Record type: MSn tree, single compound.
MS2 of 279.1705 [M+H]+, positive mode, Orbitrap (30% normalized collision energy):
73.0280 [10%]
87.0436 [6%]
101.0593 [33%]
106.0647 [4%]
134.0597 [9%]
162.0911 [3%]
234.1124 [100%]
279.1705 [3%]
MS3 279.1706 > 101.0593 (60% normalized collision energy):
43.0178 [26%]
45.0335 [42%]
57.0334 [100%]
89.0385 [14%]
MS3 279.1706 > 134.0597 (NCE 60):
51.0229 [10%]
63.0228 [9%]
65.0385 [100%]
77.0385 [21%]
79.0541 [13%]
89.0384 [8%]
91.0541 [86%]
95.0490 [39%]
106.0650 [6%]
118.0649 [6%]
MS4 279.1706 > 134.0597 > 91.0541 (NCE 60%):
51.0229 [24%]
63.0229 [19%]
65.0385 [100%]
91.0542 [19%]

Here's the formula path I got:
C15H23N2O3+ -(C10H14N2O)-> C5H9O2+
C15H23N2O3+ -(C7H15NO2)-> C8H8NO+ -(CHNO)-> C7H7+
formula: C15H22N2O3
smiles: CCNCc1ccccc1NC(=O)C1OCCOC1C
name: rac-(2R,3R)-N-{2-[(ethylamino)methyl]phenyl}-3-methyl-1,4-dioxane-2-carboxamide
